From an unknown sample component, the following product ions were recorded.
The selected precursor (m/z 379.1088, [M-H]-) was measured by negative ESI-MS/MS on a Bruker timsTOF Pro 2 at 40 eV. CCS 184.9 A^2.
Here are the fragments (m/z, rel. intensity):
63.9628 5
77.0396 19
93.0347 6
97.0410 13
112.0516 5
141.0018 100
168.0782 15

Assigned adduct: [M-H]-. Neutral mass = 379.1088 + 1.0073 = 380.1161 Da.
Formula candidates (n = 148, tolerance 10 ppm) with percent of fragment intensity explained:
C13H21FN4O6S -1.3 ppm, 100%
C16H20N4O5S +1.7 ppm, 100%
C14H22F2N4O2S2 +2.2 ppm, 100%
Tied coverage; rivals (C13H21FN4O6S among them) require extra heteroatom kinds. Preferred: C16H20N4O5S, +1.7 ppm, RDBE 9.
Interpreting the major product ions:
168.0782 C7H10N3O2-, loss of C9H9NO3S
141.0018 C6H5O2S-, loss of C10H14N4O3
97.0410 C4H5N2O-, loss of C12H14N2O4S
77.0396 C6H5-, loss of C10H14N4O5S
63.9628 O2S-, loss of C16H19N4O3
ID: O=S(=O)(c1ccccc1)N(C)CC(=O)N(C)CC(=O)Nc1cc(C)on1  FORMULA: C16H20N4O5S
